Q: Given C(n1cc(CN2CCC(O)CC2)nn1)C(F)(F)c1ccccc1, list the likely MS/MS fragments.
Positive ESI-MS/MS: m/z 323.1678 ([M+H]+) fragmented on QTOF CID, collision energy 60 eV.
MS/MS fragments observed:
Major, > 30 %: [127.036]
Moderate, 5–30 %: [91.055 109.046 114.092 133.046]
Minor, ≤ 5 %: [77.040 94.066 103.054 109.077 115.055 117.058 118.066 128.062 129.071 135.092 146.054 153.103 154.067 165.004]
Ion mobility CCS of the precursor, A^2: 179.0
